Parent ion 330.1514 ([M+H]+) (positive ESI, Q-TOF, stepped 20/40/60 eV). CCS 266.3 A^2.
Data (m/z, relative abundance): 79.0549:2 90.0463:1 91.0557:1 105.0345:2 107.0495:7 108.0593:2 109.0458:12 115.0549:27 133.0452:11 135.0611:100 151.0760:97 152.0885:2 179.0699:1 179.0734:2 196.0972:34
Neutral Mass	329.1427
Precursor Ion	C19H21FNO3+
Fragments	196.0972 C10H14NO3+, 135.0611 C9H8F+, 109.0458 C7H6F+
Diagnostic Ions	109.0458 = fluorobenzyl; 107.0495 = hydroxybenzyl
Formula	C19H20FNO3
Rdbe	10
Groups	amide, methoxy, benzene ring, aryl fluoride
Smiles	COc1ccc(CC(=O)NC2CCc3cc(F)ccc32)cc1OC
